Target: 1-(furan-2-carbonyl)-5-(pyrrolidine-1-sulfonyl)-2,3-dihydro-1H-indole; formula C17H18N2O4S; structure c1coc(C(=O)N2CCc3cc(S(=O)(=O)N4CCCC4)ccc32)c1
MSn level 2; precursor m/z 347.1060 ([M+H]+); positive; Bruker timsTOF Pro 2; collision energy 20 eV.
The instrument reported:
70.0661:46 C4H8N+ | 95.0130:39 C5H3O2+ | 212.0715:506 C13H10NO2+ | 228.0653:253 | 276.0332:1000 C13H10NO4S+ | 277.0310:60 | 278.0277:50 | 347.1073:186 C17H19N2O4S+
